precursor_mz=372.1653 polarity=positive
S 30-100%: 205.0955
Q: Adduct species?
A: [M+H]+
Q: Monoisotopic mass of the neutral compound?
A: 371.1569
Q: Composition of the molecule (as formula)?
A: C16H20F3N5O2
Q: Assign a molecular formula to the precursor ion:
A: C16H21F3N5O2+
Q: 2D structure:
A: Cc1nn(CC(F)(F)F)c(C)c1C(C)C(=O)NCc1nc(C2CC2)no1
Q: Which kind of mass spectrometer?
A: Bruker timsTOF Pro 2
Q: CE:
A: 40 eV
Q: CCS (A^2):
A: 184.8
